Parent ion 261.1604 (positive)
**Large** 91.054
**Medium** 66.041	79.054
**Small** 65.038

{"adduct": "[M+H-NH3]+", "neutral_mass": "277.1790", "candidate_formulas": "C15H23N3O2 (+2.3 ppm), C10H24ClN7 (+5.4 ppm), C8H20FN9O (+7.9 ppm), C12H27N3O2S (-9.8 ppm); 8 CHNOPSFCl formulas within 10 ppm", "formula": "C15H23N3O2", "rdbe": "6", "smiles": "CC(CNC(=O)C(NC(N)=O)C(C)C)c1ccccc1", "instrument": "Bruker timsTOF Pro 2", "collision_energy": "60 eV", "ccs": "159.6"}
